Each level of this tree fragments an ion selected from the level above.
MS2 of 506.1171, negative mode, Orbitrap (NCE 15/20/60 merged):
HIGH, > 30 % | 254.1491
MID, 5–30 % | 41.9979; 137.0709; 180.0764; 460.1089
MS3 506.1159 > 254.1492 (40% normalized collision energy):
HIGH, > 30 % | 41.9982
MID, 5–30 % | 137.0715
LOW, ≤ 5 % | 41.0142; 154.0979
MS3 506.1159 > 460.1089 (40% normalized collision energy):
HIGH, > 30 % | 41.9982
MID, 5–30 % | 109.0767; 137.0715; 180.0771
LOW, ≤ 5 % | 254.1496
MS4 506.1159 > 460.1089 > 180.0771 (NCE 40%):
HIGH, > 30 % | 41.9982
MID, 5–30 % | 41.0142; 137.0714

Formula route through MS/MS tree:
C20H26ClFN3O7S- -(C8H6ClFO4S)-> C12H20N3O3-
C20H26ClFN3O7S- -(CH2O2)-> C19H24ClFN3O5S- -(C11H14ClFO3S)-> C8H10N3O2-
ADDUCT	[M+HCOO]-
FORMULA	C19H25ClFN3O5S
SMILES	CCC(C)C(NC(=O)OC(C)(C)C)c1nnc(S(=O)(=O)Cc2c(F)cccc2Cl)o1
